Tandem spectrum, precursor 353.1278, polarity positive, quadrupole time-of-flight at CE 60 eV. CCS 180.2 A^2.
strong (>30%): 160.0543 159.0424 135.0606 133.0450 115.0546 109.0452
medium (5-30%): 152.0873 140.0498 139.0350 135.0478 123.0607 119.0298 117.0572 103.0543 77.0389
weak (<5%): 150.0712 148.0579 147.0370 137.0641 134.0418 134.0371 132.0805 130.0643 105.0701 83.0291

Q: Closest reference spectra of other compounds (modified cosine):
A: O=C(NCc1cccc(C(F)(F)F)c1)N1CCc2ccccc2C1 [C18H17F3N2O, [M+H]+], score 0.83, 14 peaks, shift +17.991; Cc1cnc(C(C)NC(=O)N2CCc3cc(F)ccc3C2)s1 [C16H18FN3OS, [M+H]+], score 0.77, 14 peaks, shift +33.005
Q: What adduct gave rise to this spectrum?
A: [M+H]+
Q: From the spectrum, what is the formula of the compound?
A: C18H16F4N2O
Q: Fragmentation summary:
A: 160.0543 C10H7FN+; 135.0606 C9H8F+; 133.0450 C9H6F+; 115.0546 C9H7+; 109.0452 C7H6F+
Q: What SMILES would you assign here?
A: O=C(NCc1cccc(C(F)(F)F)c1)N1CCc2c(F)cccc2C1
